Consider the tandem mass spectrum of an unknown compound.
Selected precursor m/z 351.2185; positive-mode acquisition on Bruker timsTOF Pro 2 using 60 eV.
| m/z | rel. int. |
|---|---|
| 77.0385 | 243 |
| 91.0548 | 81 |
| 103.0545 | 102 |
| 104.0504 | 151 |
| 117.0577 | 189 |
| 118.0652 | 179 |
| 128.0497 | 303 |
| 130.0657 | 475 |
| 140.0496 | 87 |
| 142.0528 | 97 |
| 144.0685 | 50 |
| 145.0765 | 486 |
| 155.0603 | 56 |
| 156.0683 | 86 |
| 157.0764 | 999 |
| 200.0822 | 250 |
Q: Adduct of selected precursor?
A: [M+H]+
Q: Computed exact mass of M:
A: 350.2107
Q: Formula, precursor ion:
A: C21H27N4O+
Q: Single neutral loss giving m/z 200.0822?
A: C10H17N
Q: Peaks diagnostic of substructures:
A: 77.0385 = phenyl
Q: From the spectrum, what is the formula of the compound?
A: C21H26N4O
Q: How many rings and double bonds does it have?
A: 11
Q: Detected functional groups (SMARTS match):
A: urea, benzene ring, pyrazole
Q: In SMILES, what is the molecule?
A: O=C(NCc1cnn(-c2ccccc2)c1)NC1CC2CC1C1CCCC21
Q: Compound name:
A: 3-[(1-phenyl-1H-pyrazol-4-yl)methyl]-1-{tricyclo[5.2.1.0,2,6]decan-8-yl}urea
